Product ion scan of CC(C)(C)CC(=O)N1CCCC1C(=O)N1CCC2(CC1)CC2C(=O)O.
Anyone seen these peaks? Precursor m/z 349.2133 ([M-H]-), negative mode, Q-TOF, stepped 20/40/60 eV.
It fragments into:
- 113.070	2
- 113.097	4
- 134.072	3
- 166.087	6
- 178.123	3
- 194.118	15
- 207.149	5
- 251.141	37
- 349.213	100
